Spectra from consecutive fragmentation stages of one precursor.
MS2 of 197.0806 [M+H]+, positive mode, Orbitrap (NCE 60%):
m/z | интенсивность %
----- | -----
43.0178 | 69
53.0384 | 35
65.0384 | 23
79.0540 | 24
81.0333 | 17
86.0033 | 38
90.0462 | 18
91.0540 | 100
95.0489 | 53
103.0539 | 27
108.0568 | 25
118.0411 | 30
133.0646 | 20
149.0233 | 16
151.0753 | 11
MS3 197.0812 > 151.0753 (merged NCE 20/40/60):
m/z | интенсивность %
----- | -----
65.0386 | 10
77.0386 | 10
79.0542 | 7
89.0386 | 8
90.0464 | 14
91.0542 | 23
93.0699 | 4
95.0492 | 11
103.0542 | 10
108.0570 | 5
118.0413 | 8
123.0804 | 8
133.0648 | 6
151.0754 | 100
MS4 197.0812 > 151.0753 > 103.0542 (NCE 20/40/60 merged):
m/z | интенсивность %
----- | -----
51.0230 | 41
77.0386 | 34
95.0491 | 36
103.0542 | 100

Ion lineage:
C10H13O4+ -(CH2O2)-> C9H11O2+ -(CH4O2)-> C8H7+
FORMULA	C10H12O4
CLASS	Carbonyl compounds
SMILES	COc1cc(O)c(C(C)=O)c(OC)c1
NAME	Xanthoxylin
